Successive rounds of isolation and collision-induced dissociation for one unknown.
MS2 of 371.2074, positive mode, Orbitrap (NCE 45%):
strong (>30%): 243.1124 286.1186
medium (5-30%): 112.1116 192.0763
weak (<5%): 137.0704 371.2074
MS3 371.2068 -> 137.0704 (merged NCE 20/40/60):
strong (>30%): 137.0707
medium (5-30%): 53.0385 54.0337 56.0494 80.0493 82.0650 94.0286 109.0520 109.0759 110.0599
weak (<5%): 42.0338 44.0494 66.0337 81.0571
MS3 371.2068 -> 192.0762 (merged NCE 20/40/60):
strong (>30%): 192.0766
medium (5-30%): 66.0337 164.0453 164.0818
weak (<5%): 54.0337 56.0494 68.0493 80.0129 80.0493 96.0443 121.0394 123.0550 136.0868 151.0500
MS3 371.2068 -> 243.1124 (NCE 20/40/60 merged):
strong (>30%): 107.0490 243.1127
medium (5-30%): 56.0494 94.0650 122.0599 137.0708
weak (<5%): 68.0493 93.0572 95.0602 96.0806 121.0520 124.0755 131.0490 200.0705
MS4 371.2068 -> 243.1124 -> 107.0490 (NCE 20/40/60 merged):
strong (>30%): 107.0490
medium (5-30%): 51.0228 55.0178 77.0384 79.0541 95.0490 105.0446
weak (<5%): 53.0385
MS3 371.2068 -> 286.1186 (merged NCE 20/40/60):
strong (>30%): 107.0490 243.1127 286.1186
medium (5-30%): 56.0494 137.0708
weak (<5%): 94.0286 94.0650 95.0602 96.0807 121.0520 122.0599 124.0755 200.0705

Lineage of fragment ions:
C20H27N4O3+ -(C13H18N2O2)-> C7H9N2O+
C20H27N4O3+ -(C11H17NO)-> C9H10N3O2+
C20H27N4O3+ -(C6H12N2O)-> C14H15N2O2+ -(C7H8N2O)-> C7H7O+
C20H27N4O3+ -(C5H11N)-> C15H16N3O3+
Identify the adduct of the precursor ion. [M+H]+
Provide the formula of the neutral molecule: C20H26N4O3
Propose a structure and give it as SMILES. CN1C(=O)NC(c2ccc(O)cc2)C2=C1CN(CCN1CCCCC1)C2=O
